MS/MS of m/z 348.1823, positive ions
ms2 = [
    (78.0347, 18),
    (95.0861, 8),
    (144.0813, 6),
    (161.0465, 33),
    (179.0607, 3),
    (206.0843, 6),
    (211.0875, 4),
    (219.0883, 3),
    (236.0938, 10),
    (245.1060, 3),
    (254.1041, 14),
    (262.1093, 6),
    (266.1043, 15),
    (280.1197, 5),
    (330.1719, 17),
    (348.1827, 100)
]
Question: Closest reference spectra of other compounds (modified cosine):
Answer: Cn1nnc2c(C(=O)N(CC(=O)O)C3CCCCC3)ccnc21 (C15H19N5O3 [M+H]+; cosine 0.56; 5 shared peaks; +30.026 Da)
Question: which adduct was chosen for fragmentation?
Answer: [M+H]+
Question: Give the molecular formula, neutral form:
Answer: C20H21N5O
Question: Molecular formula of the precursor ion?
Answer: C20H22N5O+
Question: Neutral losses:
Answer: H2O (water) to 330.1719
Question: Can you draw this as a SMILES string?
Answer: Cn1nnc2c(C(=O)N3c4ccccc4C4(C)CCCCC34)ccnc21
Question: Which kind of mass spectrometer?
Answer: Bruker timsTOF Pro 2
Question: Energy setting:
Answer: stepped 20/40/60 eV
Question: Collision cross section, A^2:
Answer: 183.3
